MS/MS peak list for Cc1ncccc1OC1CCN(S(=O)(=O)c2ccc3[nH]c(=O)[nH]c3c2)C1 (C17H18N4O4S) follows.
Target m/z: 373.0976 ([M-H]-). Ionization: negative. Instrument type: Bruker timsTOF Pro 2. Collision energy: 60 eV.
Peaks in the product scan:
- dominant (over 30%): 132.0329 [C7H4N2O-]
- intermediate (5 to 30%): 148.0267 133.0403 [C7H5N2O-]
- minor (up to 5%): 148.0348
